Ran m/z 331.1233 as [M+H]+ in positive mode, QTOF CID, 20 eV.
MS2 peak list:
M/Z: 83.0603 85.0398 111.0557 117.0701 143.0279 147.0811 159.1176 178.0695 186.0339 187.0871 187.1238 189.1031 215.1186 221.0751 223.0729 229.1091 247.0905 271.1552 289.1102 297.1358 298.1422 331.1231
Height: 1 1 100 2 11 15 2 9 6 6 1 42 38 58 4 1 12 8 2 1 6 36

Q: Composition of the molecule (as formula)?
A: C16H18N4O2S
Q: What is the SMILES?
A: c1cc(-c2nnc(SC(C)c3nnc(C)o3)o2)ccc1C(C)C
